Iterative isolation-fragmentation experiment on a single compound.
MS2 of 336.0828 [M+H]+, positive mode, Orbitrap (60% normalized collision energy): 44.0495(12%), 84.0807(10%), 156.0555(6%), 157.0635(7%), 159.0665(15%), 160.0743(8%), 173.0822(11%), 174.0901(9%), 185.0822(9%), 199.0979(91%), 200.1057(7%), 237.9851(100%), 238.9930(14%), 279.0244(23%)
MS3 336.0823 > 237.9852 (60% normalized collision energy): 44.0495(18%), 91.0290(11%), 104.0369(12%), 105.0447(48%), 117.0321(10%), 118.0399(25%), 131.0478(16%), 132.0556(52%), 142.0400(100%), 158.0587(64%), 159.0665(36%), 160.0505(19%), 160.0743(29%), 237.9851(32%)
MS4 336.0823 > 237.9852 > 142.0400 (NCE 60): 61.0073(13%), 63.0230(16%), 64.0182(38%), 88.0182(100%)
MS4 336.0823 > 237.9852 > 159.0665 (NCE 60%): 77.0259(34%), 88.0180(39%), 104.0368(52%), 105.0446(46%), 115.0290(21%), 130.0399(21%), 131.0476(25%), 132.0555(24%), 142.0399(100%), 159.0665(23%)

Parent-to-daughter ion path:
C14H19BrN5+ -(C6H12N)-> C8H7BrN4+
1. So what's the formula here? C14H18BrN5
2. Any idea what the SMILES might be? CN1CCN(c2ncnc3c2c(Br)cn3C2CC2)CC1
